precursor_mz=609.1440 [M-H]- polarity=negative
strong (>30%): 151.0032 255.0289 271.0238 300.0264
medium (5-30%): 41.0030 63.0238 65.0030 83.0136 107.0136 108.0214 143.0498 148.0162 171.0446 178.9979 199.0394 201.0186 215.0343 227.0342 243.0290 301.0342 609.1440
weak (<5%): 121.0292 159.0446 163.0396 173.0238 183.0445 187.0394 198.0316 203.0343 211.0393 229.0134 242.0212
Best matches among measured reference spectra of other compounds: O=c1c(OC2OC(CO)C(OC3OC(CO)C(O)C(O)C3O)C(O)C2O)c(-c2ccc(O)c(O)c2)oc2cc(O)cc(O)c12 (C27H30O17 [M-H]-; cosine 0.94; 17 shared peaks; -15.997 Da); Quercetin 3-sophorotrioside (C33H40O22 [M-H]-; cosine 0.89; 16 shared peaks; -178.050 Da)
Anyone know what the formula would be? C27H30O16
What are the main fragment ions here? 301.0342 C15H9O7-, 300.0264 C15H8O7-, 271.0238 C14H7O6-, 255.0289 C14H7O5-, 151.0032 C7H3O4-
Calc. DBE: 13
Compound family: Flavonoid glycosides
Which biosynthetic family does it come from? Shikimates and Phenylpropanoids > Flavonoids > Flavonols
Structure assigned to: RUTIN
Assigned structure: CC1OC(OCC2OC(Oc3c(-c4ccc(O)c(O)c4)oc4cc(O)cc(O)c4c3=O)C(O)C(O)C2O)C(O)C(O)C1O
Natural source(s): Hypericum perforatum, Styphnolobium japonicum, Vitis vinifera, Ginkgo biloba, among others
Instrument: Orbitrap ID-X, MSn scans merged into one pseudo-MS2
Which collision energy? merged NCE 20/40/45/60
